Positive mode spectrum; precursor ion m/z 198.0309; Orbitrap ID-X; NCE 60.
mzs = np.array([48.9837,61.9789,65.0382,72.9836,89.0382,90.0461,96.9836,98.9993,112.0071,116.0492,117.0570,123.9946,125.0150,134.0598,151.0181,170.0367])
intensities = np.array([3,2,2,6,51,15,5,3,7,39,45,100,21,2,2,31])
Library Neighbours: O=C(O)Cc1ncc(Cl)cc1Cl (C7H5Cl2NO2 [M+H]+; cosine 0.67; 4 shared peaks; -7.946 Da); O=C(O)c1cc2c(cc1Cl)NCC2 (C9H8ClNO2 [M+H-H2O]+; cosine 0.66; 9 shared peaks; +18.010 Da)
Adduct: [M+H]+
Candidate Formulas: C4H9Cl2N5 (+0.6 ppm), C5H6F3N3S (+0.9 ppm), C8H8NO3P (-2.8 ppm), C9H8ClNO2 (-3.7 ppm); 5 CHNOPSFCl formulas within 5 ppm
Formula: C9H8ClNO2
Rdbe: 6
Groups: carboxylic acid, pyridine, aryl chloride
Smiles: O=C(O)c1cc(C2CC2)c(Cl)cn1
Name: 5-chloro-4-cyclopropylpyridine-2-carboxylic acid
